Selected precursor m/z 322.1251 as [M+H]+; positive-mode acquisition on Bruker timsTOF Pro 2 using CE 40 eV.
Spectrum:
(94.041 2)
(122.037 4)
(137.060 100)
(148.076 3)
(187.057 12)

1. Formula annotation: C17H17F2NO3
2. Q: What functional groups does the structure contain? methoxy, aniline nitrogen, benzene ring
3. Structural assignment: N1(Cc2ccc(OC(F)F)c(OC)c2)CCOc2ccccc21
4. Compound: 4-{[4-(difluoromethoxy)-3-methoxyphenyl]methyl}-3,4-dihydro-2H-1,4-benzoxazine
